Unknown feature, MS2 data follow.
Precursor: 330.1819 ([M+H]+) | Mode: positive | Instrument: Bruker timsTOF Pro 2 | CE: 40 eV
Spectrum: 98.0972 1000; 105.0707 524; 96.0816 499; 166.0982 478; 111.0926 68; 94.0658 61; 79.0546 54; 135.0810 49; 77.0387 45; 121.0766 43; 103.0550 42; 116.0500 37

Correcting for [M+H]+, the parent compound comes out at 330.1819 - 1.0073 = 329.1746 Da.
10 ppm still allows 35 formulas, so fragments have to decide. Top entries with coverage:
C11H23N9OS 0.0 ppm, 100%
C18H23N3O3 +2.1 ppm, 100%
C12H24N7O2P +5.2 ppm, 100%
Coverage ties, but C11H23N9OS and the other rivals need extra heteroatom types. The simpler C18H23N3O3 is right (+2.1 ppm; RDBE 9).
Identify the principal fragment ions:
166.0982 C8H12N3O+, loss of C10H12O2
135.0810 C9H11O+, loss of C9H13N3O2
111.0926 C6H11N2+, loss of C12H13NO3
105.0707 C8H9+, loss of C10H15N3O3
98.0972 C6H12N+, loss of C12H12N2O3
96.0816 C6H10N+, loss of C12H14N2O3
94.0658 C6H8N+, loss of C12H16N2O3
79.0546 C6H7+, loss of C12H17N3O3
77.0387 C6H5+, loss of C12H19N3O3; phenyl
For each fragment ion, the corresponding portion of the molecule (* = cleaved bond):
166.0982 *N1CCCCCC1c1ncon1
135.0810 *Cc1cccc(COC)c1
105.0707 *Cc1cccc(C*)c1
98.0972 *C1CCCCCN1*
The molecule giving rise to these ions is COCc1cccc(CC(=O)N2CCCCCC2c2ncon2)c1 (C18H23N3O3).
